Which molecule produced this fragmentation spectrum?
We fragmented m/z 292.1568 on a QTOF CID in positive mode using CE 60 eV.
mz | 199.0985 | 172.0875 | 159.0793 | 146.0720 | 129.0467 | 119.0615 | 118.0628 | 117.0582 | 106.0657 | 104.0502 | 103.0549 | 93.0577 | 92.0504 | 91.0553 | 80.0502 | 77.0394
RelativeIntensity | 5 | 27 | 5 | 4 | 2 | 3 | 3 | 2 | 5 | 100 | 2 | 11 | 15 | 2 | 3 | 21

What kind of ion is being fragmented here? [M+H]+. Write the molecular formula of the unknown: C17H17N5. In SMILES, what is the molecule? c1ccc(-c2nnc3n2CCN(Cc2ccncc2)C3)cc1.
